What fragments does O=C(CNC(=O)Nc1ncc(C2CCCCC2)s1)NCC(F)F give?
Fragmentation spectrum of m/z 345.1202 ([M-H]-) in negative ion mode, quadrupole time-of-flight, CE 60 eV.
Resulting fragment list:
m/z,abundance
65.999,0.04
68.015,0.06
83.025,0.14
95.026,0.07
97.995,1.00
123.019,0.21
143.025,0.32
147.093,0.03
